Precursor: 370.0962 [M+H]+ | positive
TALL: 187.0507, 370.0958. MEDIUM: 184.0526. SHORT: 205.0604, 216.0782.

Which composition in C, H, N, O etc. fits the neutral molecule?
C19H16ClN3O3
Annotated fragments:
187.0507 C10H7N2O2+, 184.0526 C9H11ClNO+
Substructure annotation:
amide, benzene ring, pyridine, aryl chloride
Best-matching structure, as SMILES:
Cc1ccc2c(O)c(C(=O)N3CC(Oc4ccccc4Cl)C3)cnc2n1
Identity:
3-[3-(2-chlorophenoxy)azetidine-1-carbonyl]-7-methyl-1,8-naphthyridin-4-ol
Which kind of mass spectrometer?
Bruker timsTOF Pro 2
Collision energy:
20 eV
Collision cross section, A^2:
257.2
